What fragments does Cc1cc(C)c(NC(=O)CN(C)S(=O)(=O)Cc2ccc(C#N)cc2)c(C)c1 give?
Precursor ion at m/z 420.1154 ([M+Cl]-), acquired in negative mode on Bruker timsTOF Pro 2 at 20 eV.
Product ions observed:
30-100%: m/z 116.051 [C8H6N-], 180.013 [C8H6NO2S-], 384.140 [C20H22N3O3S-]
0-5%: m/z 177.996 [C8H4NO2S-], 348.044, 348.051
